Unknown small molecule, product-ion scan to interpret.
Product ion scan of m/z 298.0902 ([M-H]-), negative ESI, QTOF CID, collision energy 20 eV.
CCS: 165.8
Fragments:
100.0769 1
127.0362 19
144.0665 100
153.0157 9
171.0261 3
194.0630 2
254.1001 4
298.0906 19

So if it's [M-H]-, the molecule itself is 298.0902 + 1.0073 = 299.0975 Da.
Taking C14H15F2NO4 from the 37 candidates at 10 ppm (+1.9 ppm error, RDBE 7).
Main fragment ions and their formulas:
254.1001 C13H14F2NO2-, loss of carbon dioxide (CO2)
153.0157 C8H3F2O-, loss of C6H11NO3
144.0665 C6H10NO3-, loss of C8H4F2O
127.0362 C7H5F2-, loss of C7H9NO4
What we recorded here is 2-{4-[2-(2,3-difluorophenyl)acetyl]morpholin-2-yl}acetic acid, with formula C14H15F2NO4 and SMILES O=C(O)CC1CN(C(=O)Cc2cccc(F)c2F)CCO1.
